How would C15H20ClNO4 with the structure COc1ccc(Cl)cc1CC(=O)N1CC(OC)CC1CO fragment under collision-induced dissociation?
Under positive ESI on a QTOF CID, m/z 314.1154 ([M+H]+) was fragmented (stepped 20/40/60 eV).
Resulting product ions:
m/z 80.0500, 0.020 / 82.0658, 0.096 / 89.0392, 0.100 / 91.0548, 0.050 / 99.0002, 0.057 / 100.0762, 0.169 / 114.0920, 0.102 / 125.0161, 0.719 / 127.0315, 0.058 / 132.1027, 1.000 / 155.0269, 0.594 / 314.1155, 0.533
Ion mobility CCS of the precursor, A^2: 169.5
